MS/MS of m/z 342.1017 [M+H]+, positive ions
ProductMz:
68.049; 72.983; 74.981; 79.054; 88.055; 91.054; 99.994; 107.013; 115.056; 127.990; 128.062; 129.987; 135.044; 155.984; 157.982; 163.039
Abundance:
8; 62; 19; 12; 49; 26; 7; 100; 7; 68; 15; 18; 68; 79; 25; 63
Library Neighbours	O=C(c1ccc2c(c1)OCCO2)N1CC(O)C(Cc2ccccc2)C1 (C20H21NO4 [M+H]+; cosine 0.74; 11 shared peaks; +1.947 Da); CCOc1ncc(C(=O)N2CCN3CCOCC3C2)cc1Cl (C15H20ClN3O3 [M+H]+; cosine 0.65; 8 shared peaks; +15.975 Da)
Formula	C15H17ClFN3O3
Smiles	NC(=O)C1CC(F)CN1C(=O)c1cnc(OCC2CC2)c(Cl)c1
Instrument	Bruker timsTOF Pro 2
Collision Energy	60 eV
Ccs	179.1
